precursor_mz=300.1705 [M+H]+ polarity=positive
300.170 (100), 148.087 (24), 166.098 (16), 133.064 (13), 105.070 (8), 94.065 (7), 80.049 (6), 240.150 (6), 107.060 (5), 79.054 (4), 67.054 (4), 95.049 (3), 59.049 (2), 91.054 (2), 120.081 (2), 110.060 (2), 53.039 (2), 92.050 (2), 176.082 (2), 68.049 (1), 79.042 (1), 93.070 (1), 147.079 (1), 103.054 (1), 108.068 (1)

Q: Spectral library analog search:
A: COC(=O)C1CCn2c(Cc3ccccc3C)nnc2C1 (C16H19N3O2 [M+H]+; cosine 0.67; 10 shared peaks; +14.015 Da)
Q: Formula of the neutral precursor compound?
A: C17H21N3O2
Q: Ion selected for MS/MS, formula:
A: C17H22N3O2+
Q: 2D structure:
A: COC(=O)C1CCc2nnc(Cc3ccccc3C)n2CC1
Q: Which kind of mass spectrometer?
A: Orbitrap ID-X, MSn scans merged into one pseudo-MS2
Q: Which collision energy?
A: NCE 20/40/45/60 merged
